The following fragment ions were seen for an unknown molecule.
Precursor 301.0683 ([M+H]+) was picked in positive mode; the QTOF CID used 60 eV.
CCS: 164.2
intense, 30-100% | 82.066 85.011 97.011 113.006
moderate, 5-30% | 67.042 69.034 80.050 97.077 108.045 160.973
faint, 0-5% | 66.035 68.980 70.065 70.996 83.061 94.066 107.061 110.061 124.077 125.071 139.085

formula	C12H16N2O3S2
smiles	Cc1ccc(S(=O)(=O)NCCc2c(C)noc2C)s1
name	N-[2-(3,5-dimethyl-1,2-oxazol-4-yl)ethyl]-5-methylthiophene-2-sulfonamide
